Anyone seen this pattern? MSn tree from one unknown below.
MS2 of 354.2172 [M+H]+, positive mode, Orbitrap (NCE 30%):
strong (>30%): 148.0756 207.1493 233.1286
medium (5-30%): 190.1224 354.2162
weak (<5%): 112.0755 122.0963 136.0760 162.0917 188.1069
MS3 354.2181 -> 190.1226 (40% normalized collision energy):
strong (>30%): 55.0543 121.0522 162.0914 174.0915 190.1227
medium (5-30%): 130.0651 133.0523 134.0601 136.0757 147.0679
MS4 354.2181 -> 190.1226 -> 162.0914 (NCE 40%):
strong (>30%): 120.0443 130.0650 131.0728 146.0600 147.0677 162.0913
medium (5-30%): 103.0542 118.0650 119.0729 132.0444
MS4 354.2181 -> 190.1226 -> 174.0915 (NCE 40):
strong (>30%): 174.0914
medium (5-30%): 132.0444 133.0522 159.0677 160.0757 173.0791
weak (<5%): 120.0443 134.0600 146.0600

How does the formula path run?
C21H28N3O2+ -(C9H12N2O)-> C12H16NO+ -(C2H4)-> C10H12NO+
C21H28N3O2+ -(C9H12N2O)-> C12H16NO+ -(CH4)-> C11H12NO+
{"formula": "C21H27N3O2", "smiles": "C1CCc2cc(C(=O)NCC3CCN(c4ccccc4OC)C3)[nH]c2C1"}
